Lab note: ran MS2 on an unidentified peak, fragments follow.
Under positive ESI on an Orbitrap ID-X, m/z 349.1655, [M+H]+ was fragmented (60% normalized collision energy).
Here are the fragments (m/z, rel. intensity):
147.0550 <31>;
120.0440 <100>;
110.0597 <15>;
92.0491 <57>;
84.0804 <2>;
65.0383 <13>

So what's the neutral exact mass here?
348.1586
m/z 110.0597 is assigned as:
C6H8NO+
Which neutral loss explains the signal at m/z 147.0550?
C12H14N2O
MolecularFormula:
C20H20N4O2
Rings/DBs:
13
functional_groups:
amide; benzene ring; pyridine; piperidine; pyrimidine
Best-matching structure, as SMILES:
O=c1c2ccccc2ncn1C1CCN(C(=O)c2cnccc2C)CC1
